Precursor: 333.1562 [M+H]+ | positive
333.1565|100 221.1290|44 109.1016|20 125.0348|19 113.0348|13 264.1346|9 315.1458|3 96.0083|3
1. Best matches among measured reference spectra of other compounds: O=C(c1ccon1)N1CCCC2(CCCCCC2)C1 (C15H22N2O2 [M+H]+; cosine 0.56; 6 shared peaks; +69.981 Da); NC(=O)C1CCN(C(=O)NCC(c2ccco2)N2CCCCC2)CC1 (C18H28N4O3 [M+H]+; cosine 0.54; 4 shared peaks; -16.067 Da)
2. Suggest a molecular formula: C16H20N4O4
3. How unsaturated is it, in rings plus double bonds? 9
4. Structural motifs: amide
5. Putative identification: N-[(4-{[(1,2-oxazol-3-yl)formamido]methyl}cyclohexyl)methyl]-1,2-oxazole-3-carboxamide
6. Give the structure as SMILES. O=C(NCC1CCC(CNC(=O)c2ccon2)CC1)c1ccon1
7. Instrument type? Bruker timsTOF Pro 2
8. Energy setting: 20 eV
9. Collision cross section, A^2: 173.1
